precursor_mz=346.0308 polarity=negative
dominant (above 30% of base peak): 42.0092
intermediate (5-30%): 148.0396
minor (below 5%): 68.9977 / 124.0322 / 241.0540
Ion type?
[M-H]-
Molecular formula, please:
C14H14BrN5O
Which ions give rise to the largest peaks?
148.0396 C6H4N4O-
Total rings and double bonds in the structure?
10
Structural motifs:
benzene ring, furan, aryl bromide
Annotated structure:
Cc1cc(-c2ccc(CNc3nnnn3C)o2)ccc1Br
Instrument:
Orbitrap ID-X
Which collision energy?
NCE 60
